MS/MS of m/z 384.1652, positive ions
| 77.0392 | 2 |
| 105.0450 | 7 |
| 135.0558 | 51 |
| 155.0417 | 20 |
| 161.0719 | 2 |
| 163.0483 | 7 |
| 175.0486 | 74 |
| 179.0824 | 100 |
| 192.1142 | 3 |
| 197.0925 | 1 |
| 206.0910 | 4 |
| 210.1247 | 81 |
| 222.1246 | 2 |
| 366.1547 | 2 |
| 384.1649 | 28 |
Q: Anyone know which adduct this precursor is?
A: [M+H]+
Q: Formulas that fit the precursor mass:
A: C11H25N7O6S (-2.0 ppm), C19H29NO3S2 (-2.5 ppm), C17H20F3N5O2 (+2.6 ppm), C11H22FN7O7 (+3.8 ppm), C10H25F3N5O5P (+8.8 ppm); 85 CHNOPSFCl formulas within 10 ppm
Q: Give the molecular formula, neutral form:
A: C17H20F3N5O2
Q: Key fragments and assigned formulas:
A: 210.1247 C10H16N3O2+; 179.0824 C9H11N2O2+; 175.0486 C7H6F3N2+; 155.0417 C7H5F2N2+; 135.0558 C7H7N2O+
Q: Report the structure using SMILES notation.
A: n1ccc(C(F)(F)F)nc1CCN(C)C(=O)c1n[nH]c2c1CC(C)OC2C
Q: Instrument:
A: Bruker timsTOF Pro 2
Q: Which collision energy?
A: stepped 20/40/60 eV
Q: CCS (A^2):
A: 268.4
